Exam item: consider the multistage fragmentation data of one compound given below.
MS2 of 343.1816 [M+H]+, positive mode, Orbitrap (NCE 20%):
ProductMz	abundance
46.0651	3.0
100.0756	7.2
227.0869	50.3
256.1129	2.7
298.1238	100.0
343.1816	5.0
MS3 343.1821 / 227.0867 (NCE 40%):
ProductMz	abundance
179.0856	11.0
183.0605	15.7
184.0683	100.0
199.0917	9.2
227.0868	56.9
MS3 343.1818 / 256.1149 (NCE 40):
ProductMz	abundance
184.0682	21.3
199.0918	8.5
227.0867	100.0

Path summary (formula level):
C20H24FN2O2+, minus C5H12N2O gives C15H12FO+
C20H24FN2O2+, minus C4H9NO gives C16H15FNO+
Neutral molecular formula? C20H23FN2O2
Resolved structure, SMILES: Cc1ccc(-c2ccc(C(=O)NCCC(=O)N(C)C)c(F)c2)cc1C
